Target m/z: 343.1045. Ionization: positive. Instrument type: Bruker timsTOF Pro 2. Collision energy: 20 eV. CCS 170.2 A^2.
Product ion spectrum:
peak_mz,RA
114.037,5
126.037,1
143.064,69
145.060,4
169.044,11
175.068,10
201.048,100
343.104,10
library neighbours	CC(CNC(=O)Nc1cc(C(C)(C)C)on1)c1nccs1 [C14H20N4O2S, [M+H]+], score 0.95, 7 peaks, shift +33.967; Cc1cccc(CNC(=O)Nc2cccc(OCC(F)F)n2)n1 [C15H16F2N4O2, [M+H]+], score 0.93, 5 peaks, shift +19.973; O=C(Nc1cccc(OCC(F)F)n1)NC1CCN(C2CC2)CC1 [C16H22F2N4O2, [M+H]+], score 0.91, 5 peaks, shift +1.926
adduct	[M+H]+
candidate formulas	C9H11F5N8O (-1.1 ppm), C14H16F2N4O2S (+3.0 ppm), C17H15FN4OS (+6.3 ppm), C12H24FN2O2PS2 (-8.4 ppm), C21H14N2O3 (-9.4 ppm); 87 CHNOPSFCl formulas within 10 ppm
formula	C14H16F2N4O2S
fragments	201.048 C8H7F2N2O2+; 175.068 C7H9F2N2O+; 143.064 C6H11N2S+; 114.037 C5H8NS+
smiles	O=C(NCC(C)c1nccs1)Nc1cccc(OCC(F)F)n1
